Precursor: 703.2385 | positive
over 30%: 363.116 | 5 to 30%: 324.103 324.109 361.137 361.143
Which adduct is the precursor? [2M+Na]+
Suggest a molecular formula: C16H21FN2O3S
Rings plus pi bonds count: 7
Which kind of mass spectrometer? Bruker timsTOF Pro 2
Which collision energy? 20 eV
Collision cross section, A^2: 237.3
